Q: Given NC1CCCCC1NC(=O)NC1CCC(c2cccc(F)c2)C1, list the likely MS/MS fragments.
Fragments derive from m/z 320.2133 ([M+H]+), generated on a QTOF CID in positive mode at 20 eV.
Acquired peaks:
(81.0707 0.03);
(98.0968 0.42);
(115.1235 1.00);
(141.1029 0.11);
(180.1191 0.11);
(303.1876 0.06);
(320.2141 0.18)
CCS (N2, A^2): 177.9
